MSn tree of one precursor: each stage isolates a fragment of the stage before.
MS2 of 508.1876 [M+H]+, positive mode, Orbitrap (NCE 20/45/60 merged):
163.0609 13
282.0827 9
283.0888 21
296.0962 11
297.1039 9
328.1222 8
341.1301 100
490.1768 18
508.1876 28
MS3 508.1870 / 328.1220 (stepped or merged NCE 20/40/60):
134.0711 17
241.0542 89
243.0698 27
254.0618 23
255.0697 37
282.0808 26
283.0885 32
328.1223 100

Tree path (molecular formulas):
C23H26N9O3S+, minus C7H8N4O2 gives C16H18N5OS+
{"formula": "C23H25N9O3S", "smiles": "CNc1ccc(-c2nc(N3CCOCC3)c3sc(CN(C)c4ncc(C(=O)NO)cn4)cc3n2)cn1"}
